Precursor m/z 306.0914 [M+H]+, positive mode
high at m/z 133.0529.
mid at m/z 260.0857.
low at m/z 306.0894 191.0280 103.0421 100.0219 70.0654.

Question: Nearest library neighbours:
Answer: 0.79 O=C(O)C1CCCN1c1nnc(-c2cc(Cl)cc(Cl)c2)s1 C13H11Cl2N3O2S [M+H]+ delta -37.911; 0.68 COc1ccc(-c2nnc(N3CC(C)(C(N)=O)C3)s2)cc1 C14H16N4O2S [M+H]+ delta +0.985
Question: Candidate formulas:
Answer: C14H15N3O3S (+2.3 ppm), C19H12FNO2 (-3.6 ppm), C10H15N3O8 (-5.9 ppm), C8H18Cl2FN5O2 (+6.4 ppm); 52 CHNOPSFCl formulas within 10 ppm
Question: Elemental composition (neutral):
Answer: C14H15N3O3S
Question: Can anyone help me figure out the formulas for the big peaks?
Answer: 260.0857 C13H14N3OS+; 191.0280 C9H7N2OS+
Question: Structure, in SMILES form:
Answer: COc1ccc(-c2nnc(N3CCCC3C(=O)O)s2)cc1
Question: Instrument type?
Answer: Bruker timsTOF Pro 2
Question: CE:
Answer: 40 eV
Question: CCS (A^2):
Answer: 168.1
